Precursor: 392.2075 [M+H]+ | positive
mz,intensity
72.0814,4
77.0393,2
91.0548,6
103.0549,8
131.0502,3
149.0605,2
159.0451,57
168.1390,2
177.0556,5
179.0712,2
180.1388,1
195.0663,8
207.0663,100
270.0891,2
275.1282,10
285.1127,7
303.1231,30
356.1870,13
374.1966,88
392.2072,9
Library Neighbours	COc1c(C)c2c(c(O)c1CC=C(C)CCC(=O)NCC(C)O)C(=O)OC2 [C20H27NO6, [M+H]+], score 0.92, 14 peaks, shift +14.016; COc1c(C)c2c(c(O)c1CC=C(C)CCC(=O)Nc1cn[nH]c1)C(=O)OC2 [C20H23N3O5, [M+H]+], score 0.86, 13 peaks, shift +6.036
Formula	C21H29NO6
Diagnostic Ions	91.0548 = benzyl/tropylium
Smiles	COc1c(C)c2c(c(O)c1CC=C(C)CCC(=O)NCC(C)(C)O)C(=O)OC2
Instrument	Bruker timsTOF Pro 2
Collision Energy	20/40/60 eV combined
Ccs	188.2
